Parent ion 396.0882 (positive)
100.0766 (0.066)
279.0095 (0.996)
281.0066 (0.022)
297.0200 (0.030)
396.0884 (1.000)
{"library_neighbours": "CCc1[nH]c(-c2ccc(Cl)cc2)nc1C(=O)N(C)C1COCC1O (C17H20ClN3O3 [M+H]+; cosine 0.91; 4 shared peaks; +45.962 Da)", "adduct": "[M+H]+", "formula": "C18H19Cl2N3O3", "smiles": "CN(C(=O)c1nn(-c2ccc(Cl)cc2Cl)c2c1CCC2)C1COCC1O", "instrument": "Bruker timsTOF Pro 2", "collision_energy": "20 eV", "ccs": "192.8"}
